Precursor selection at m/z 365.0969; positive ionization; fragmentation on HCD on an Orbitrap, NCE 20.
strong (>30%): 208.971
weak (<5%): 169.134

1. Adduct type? [M+H]+
2. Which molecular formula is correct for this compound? C16H21BrN4O
3. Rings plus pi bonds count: 8
4. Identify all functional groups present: amide; secondary amine; pyridine; piperidine; imidazole; aryl bromide
5. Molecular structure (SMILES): CC(=O)N1CCCC(CNCc2cnc3ccc(Br)cn23)C1
